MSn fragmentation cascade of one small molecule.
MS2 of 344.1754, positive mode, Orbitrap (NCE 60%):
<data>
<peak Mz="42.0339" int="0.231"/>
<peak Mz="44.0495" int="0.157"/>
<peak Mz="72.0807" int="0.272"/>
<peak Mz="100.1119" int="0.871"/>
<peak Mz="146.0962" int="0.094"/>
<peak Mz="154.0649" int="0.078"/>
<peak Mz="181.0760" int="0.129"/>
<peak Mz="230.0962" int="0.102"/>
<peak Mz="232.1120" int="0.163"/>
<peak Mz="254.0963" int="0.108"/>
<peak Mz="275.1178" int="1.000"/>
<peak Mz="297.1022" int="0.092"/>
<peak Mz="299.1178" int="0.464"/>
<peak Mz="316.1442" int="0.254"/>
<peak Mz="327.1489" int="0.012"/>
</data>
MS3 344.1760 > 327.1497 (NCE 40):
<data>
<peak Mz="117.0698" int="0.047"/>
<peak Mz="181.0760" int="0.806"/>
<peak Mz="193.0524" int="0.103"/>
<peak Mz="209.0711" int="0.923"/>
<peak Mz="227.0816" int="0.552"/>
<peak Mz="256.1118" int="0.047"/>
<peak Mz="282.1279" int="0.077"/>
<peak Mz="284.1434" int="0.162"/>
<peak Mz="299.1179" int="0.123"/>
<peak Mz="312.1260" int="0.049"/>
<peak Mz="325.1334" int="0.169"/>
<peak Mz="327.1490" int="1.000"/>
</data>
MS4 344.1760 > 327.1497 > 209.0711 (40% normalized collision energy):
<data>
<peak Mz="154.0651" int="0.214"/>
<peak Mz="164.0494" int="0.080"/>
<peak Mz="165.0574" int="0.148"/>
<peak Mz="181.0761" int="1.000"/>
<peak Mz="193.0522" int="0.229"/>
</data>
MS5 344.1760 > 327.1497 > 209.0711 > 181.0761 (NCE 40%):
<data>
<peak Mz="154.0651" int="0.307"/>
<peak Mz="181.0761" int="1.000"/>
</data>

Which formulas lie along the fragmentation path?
C22H22N3O+ -(H3N)-> C22H19N2O+ -(C9H10)-> C13H9N2O+ -(CO)-> C12H9N2+
{"adduct": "[M+H]+", "formula": "C22H21N3O", "smiles": "NC(=O)c1cnc(-c2ccc(C3(N)CCC3)cc2)c(-c2ccccc2)c1", "name": "AZD-26"}
